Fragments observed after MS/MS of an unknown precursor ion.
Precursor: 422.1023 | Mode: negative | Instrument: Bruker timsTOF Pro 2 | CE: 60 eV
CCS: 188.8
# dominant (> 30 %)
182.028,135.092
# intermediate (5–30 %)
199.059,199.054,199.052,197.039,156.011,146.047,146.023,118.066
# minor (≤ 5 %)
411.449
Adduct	[M+HCOO]-
Precursor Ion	C18H20N3O7S-
Formula	C17H19N3O5S
Groups	sulfonamide; urea; benzene ring
Smiles	CC(NC(=O)NCc1ccc2c(c1)OCO2)c1cccc(S(N)(=O)=O)c1
